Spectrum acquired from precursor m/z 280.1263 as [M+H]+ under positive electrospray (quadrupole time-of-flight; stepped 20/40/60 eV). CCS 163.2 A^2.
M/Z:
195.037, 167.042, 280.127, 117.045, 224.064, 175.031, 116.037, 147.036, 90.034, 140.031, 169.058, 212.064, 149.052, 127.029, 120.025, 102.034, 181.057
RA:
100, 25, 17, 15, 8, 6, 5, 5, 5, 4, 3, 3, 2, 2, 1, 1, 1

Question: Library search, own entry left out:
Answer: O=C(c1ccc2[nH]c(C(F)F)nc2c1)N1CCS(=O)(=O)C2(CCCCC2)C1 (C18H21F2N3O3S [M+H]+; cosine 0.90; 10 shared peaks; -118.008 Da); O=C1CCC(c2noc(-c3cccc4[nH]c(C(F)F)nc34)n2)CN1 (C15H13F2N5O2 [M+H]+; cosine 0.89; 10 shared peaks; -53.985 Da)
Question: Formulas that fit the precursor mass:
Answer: C9H21N5OS2 (+1.0 ppm), C14H15F2N3O (+2.5 ppm), C7H12F3N9 (+8.1 ppm), C9H18FN5O2S (+9.0 ppm); 19 CHNOPSFCl formulas within 10 ppm
Question: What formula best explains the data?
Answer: C14H15F2N3O
Question: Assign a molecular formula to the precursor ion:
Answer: C14H16F2N3O+
Question: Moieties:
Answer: amide, benzene ring, imidazole
Question: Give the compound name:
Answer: 2-(difluoromethyl)-5-(2-ethylazetidine-1-carbonyl)-1H-1,3-benzodiazole
Question: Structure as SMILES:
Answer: CCC1CCN1C(=O)c1ccc2[nH]c(C(F)F)nc2c1
